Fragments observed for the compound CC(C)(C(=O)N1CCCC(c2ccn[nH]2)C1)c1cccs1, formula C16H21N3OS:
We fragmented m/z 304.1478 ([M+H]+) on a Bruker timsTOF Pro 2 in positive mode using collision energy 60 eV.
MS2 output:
S 30-100%: [97.0117 125.0427]
M 5-30%: [81.0457 85.0116 91.0555]
W 0-5%: [79.0550 81.0711 83.0616 109.0118 110.0192 123.0925 135.0919 150.1036 152.1188]
CCS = 166.0
